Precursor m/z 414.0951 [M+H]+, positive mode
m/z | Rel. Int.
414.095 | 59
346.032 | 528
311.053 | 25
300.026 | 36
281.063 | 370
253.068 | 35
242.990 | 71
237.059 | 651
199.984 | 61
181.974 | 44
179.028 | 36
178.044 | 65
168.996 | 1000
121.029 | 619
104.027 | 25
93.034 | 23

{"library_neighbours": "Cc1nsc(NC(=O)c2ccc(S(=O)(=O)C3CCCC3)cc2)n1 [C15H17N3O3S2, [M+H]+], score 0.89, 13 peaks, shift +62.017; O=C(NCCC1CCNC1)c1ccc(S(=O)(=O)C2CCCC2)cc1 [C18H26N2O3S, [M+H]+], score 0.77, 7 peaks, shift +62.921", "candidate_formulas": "C20H19N3O3S2 (+2.5 ppm), C14H25Cl2F3NO3P (-5.6 ppm), C14H24NO9PS (-7.5 ppm); 222 CHNOPSFCl formulas within 10 ppm", "formula": "C20H19N3O3S2", "precursor_ion": "C20H20N3O3S2+", "fragments": "346.032 C15H12N3O3S2+; 300.026 C14H10N3OS2+; 237.059 C12H13O3S+; 178.044 C8H8N3S+; 168.996 C7H5O3S+", "name": "4-(cyclopentanesulfonyl)-N-(3-phenyl-1,2,4-thiadiazol-5-yl)benzamide", "smiles": "O=C(Nc1nc(-c2ccccc2)ns1)c1ccc(S(=O)(=O)C2CCCC2)cc1", "instrument": "Bruker timsTOF Pro 2", "collision_energy": "40 eV", "ccs": "207.7"}
